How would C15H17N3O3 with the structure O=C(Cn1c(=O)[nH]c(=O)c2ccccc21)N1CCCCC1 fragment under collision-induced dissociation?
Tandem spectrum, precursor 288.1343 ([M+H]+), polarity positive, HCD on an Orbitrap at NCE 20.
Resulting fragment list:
86.0963|100 = C5H12N+
95.0603|3
132.0445|4
175.0503|32 = C9H7N2O2+
203.0451|37 = C10H7N2O3+
